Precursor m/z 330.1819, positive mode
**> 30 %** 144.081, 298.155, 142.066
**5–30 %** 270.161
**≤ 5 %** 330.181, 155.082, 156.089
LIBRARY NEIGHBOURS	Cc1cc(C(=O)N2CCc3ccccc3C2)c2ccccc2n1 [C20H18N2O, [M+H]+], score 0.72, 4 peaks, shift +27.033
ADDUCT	[M+H]+
FORMULA	C18H23N3O3
FRAGMENTS	298.155 C17H20N3O2+; 144.081 C10H10N+; 142.066 C10H8N+
NAME	2,2-dimethoxy-1-{4-[(quinolin-3-yl)methyl]piperazin-1-yl}ethan-1-one
SMILES	COC(OC)C(=O)N1CCN(Cc2cnc3ccccc3c2)CC1
INSTRUMENT	Bruker timsTOF Pro 2
COLLISION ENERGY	20 eV
CCS	182.9
